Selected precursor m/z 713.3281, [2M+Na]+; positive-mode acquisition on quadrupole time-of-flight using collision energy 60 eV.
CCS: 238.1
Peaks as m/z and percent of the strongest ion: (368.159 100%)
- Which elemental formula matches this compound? C18H23N3O4
- Identify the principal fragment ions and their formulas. 368.159 C18H23N3NaO4+
